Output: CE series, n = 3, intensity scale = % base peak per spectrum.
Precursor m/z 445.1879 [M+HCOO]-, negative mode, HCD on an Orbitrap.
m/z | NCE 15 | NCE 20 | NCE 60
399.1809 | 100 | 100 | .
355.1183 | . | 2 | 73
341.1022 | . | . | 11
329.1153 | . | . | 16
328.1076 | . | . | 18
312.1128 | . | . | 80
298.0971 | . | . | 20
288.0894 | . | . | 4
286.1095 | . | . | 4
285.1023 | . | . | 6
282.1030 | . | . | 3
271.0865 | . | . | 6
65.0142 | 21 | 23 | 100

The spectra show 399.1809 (C24H23N4O2-) as the strongest signal at low energy, with 65.0142 (C3HN2-) taking its place at high energy.
fragments: 399.1809 C24H23N4O2-, 355.1183 C21H15N4O2-, 328.1076 C20H14N3O2-, 312.1128 C20H14N3O-, 65.0142 C3HN2-
formula: C24H24N4O2
smiles: Cc1[nH]nc2c1C(c1cc(CO)cc(-c3ccccc3)c1)(C(C)C)C(C#N)=C(N)O2
name: SHIN1
